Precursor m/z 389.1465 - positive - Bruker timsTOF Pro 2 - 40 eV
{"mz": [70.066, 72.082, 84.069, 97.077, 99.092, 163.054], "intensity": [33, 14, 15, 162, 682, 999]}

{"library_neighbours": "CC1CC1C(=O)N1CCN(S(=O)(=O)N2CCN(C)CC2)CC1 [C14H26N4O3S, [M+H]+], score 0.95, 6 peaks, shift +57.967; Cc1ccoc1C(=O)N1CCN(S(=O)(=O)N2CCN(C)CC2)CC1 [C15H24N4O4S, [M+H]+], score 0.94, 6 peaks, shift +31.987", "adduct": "[M+H]+", "formula": "C16H22F2N4O3S", "smiles": "CN1CCN(S(=O)(=O)N2CCN(C(=O)c3cc(F)ccc3F)CC2)CC1"}
